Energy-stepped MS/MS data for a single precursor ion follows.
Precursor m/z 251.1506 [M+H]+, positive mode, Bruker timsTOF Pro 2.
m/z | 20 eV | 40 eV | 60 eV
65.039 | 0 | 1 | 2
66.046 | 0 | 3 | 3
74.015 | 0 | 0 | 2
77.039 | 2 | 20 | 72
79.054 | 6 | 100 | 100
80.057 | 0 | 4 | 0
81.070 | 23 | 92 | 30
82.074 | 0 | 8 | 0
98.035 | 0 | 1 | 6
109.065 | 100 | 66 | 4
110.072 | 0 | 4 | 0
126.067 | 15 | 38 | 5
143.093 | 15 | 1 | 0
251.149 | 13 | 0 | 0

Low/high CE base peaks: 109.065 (C7H9O+) / 79.054 (C6H7+).
1. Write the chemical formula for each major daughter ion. 143.093 C5H11N4O+; 126.067 C5H8N3O+; 109.065 C7H9O+; 81.070 C6H9+; 79.054 C6H7+; 77.039 C6H5+
2. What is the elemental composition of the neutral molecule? C12H18N4O2
3. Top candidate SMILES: [nH]1[nH]c(CCCNC(=O)C23CC(C)C2C3)nc1=O
